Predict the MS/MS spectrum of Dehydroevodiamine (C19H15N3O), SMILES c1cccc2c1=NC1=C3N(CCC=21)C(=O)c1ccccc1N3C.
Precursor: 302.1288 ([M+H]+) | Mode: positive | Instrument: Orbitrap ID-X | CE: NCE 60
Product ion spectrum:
# mz	Height
258.1023	0.024
272.0821	0.033
286.0975	1.000
287.1054	0.161
302.1289	0.098
